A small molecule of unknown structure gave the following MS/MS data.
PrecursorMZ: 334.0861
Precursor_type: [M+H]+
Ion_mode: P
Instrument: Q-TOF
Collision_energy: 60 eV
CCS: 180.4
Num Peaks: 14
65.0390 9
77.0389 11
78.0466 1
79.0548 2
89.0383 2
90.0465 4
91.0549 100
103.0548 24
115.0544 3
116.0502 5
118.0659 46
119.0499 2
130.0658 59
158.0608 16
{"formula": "C15H15N3O4S", "smiles": "CCS(=O)(=O)Cc1noc(-c2cc(-c3ccc(C)cc3)no2)n1"}
